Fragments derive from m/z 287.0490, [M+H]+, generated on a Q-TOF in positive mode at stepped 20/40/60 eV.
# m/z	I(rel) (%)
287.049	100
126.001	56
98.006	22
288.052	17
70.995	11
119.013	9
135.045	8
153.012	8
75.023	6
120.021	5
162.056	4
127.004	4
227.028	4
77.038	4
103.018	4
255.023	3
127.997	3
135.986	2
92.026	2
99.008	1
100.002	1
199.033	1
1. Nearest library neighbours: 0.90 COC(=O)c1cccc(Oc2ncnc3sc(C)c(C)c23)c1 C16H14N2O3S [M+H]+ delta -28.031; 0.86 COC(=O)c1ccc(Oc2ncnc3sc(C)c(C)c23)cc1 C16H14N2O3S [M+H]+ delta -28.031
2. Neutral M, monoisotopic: 286.0412
3. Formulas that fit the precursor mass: C9H13F2O6P (-0.2 ppm), C14H10N2O3S (+1.8 ppm), C8H11N6O2PS (+5.4 ppm); 52 CHNOPSFCl formulas within 10 ppm
4. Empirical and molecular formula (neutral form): C14H10N2O3S
5. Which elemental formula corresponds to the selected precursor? C14H11N2O3S+
6. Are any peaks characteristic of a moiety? 77.038 = phenyl
7. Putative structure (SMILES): COC(=O)c1cccc(Oc2ncnc3ccsc23)c1
8. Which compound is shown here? methyl 3-{thieno[3,2-d]pyrimidin-4-yloxy}benzoate
